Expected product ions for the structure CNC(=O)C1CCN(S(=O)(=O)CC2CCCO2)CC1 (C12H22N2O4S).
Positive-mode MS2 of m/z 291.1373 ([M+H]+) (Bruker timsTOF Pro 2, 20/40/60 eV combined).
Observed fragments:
Abundant: 178.0543 [C6H12NO3S+]	232.1012 [C10H18NO3S+]	260.0962 [C11H18NO4S+]	291.1379 [C12H23N2O4S+]
Less abundant: 82.0659 [C5H8N+]	112.0767 [C6H10NO+]	143.1187 [C7H15N2O+]	196.1347
CCS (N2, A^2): 159.8
